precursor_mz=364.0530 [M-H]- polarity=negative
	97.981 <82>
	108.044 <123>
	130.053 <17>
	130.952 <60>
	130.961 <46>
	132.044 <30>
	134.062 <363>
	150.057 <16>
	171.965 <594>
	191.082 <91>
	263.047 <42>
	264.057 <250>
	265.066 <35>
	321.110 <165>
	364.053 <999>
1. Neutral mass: 365.0616
2. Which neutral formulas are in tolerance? C9H16ClN9OS2 (-1.4 ppm), C17H11F4N3S (-1.9 ppm), C14H15N5O3S2 (-3.7 ppm), C16H13ClFN3O4 (+6.6 ppm), C10H14F3NO10 (+9.0 ppm); 132 CHNOPSFCl formulas within 10 ppm
3. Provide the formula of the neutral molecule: C14H15N5O3S2
4. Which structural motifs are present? amide; thioether; benzene ring
5. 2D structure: CNC(=O)C1CN(C(=O)CSc2nnc(N)s2)c2ccccc2O1
6. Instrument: Bruker timsTOF Pro 2
7. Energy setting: 20/40/60 eV combined
8. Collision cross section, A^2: 198.5
